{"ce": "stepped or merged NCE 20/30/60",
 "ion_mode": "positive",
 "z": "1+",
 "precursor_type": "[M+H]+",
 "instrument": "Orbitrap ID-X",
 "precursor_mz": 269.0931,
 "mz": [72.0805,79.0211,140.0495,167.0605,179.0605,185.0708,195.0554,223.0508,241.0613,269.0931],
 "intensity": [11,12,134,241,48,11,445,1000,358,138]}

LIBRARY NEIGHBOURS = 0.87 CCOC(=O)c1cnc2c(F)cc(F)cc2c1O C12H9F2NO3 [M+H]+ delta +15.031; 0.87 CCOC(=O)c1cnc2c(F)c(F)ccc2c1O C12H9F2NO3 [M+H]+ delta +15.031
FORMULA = C15H12N2O3
NEUTRAL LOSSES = C2H4 (ethylene) to 241.0613, C2H6O (ethanol) to 223.0508
SMILES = CCOC(=O)c1c[nH]c2c(ccc3cccnc32)c1=O
